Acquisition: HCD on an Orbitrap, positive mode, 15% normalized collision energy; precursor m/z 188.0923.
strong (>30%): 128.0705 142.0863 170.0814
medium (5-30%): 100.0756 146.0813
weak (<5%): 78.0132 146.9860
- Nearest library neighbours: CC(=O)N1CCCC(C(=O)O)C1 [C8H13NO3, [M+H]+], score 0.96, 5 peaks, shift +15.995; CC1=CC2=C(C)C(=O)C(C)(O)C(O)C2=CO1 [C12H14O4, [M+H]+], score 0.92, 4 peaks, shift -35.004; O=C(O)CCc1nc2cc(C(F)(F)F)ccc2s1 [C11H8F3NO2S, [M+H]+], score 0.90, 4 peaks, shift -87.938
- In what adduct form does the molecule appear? [M+H]+
- Give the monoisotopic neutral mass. 187.0845
- Formula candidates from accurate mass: C8H13NO4 (+3.0 ppm), C9H9N5 (-4.1 ppm)
- Proposed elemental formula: C8H13NO4
- What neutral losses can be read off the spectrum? H2O (water) to 170.0814, CH2O2 (formic acid (or H2O + CO)) to 142.0863, C2H4O2 (acetic acid) to 128.0705
- Give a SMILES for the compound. CC(=O)NC(C)C(=O)CCC(=O)O
- Name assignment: Alaremycin 2
